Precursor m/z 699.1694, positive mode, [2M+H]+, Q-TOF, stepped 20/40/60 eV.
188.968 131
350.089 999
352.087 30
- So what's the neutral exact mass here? 349.0806
- Which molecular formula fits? C17H19NO3S2
- What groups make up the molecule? amide, sulfone, benzene ring, pyrrolidine, thiophene
- Resolved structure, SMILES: C1C(Cc2ccccc2)CCN1C(=O)c1csc(S(C)(=O)=O)c1
